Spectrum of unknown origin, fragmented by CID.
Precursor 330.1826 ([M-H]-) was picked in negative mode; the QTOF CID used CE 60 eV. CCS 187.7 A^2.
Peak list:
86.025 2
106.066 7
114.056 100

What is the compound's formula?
C18H25N3O3
Please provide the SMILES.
C1CCC(C(=O)O)N1C(=O)CCN1CCN(c2ccccc2)CC1
